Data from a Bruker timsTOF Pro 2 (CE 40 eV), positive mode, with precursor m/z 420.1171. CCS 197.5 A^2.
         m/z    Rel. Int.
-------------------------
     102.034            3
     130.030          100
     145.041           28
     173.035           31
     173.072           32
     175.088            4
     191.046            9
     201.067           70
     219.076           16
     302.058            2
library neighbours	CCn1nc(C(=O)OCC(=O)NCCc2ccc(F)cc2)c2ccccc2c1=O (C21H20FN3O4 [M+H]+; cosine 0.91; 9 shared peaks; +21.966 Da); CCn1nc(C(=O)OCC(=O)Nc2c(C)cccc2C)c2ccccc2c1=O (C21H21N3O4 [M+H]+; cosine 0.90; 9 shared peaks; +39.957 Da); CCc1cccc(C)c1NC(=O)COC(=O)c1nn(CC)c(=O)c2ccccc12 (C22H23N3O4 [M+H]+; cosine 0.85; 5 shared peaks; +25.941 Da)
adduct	[M+H]+
formula	C20H16F3N3O4
fragments	219.076 C11H11N2O3+, 191.046 C9H7N2O3+, 102.034 C7H4N+
smiles	CCn1nc(C(=O)OCC(=O)Nc2ccccc2C(F)(F)F)c2ccccc2c1=O
